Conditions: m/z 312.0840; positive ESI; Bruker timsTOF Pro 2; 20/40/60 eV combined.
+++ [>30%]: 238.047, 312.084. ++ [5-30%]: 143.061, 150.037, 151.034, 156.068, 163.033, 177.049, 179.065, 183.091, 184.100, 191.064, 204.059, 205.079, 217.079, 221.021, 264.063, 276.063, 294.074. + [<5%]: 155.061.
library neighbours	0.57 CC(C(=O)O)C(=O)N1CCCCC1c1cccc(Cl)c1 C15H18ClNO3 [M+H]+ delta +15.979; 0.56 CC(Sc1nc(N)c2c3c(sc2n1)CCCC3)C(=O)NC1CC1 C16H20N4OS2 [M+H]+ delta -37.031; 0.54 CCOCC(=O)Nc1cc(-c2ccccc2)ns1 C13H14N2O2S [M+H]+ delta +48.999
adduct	[M+H]+
formula	C13H17N3O2S2
precursor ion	C13H18N3O2S2+
rdbe	7
groups	alcohol, thioether, thiophene, pyrimidine
smiles	Nc1nc(SCC(O)CO)nc2sc3c(c12)CCCC3
